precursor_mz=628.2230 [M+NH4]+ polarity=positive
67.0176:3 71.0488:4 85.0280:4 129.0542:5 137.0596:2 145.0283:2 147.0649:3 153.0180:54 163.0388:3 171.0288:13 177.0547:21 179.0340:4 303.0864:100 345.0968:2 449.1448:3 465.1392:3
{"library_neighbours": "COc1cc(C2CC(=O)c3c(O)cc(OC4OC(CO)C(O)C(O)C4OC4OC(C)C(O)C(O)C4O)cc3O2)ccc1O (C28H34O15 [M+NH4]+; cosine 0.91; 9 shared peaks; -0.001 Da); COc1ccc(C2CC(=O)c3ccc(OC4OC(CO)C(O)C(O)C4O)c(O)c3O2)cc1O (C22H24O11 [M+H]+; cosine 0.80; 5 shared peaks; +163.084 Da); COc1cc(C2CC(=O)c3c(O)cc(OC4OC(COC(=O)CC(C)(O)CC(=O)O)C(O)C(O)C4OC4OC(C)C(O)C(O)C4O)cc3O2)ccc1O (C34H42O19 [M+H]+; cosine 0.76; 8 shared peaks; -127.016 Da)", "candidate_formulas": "C28H34O15 (-1.0 ppm), C26H24F6N8O3 (+2.7 ppm), C39H31O5P (-2.8 ppm), C28H42ClF2O4PS2 (-4.4 ppm); 449 CHNOPSFCl formulas within 5 ppm", "formula": "C28H34O15", "precursor_ion": "C28H38NO15+", "class": "Phenylpropanoids and polyketides > Flavonoids > Flavonoid glycosides", "np_class": "Shikimates and Phenylpropanoids / Flavonoids / Flavanones", "smiles": "C1(OCC2OC(Oc3cc(O)c4c(c3)OC(c3ccc(OC)c(O)c3)CC4=O)C(O)C(O)C2O)OC(C)C(O)C(O)C1O", "name": "hesperidin", "main_family": "Rutaceae", "instrument": "Orbitrap ID-X", "collision_energy": "merged NCE 15/20/60"}
